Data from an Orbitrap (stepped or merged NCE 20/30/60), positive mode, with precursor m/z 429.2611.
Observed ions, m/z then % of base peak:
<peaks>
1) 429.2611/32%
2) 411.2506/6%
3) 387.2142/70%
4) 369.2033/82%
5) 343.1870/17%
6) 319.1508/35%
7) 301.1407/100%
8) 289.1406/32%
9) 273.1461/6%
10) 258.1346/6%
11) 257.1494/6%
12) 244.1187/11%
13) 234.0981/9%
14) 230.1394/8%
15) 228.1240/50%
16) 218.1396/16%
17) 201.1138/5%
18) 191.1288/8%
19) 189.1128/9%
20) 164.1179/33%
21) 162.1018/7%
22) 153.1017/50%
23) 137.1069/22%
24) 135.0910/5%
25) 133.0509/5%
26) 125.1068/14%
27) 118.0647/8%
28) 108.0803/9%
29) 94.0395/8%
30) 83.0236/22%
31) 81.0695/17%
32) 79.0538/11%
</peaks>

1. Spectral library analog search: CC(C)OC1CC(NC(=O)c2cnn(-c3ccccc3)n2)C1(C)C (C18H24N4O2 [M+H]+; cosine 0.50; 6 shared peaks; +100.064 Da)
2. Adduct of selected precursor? [M+H]+
3. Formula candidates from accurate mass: C21H40Cl2F2N2 (+0.4 ppm), C22H32N6O3 (+0.5 ppm), C19H36ClF3N4O (+2.0 ppm); 39 CHNOPSFCl formulas within 5 ppm
4. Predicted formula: C22H32N6O3
5. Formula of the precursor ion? C22H33N6O3+
6. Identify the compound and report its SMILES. CCc1cc(CC)n(-c2nc3c(c(=O)n(CC(=O)C(C)(C)C)c(=O)n3C)n2C(C)C)n1
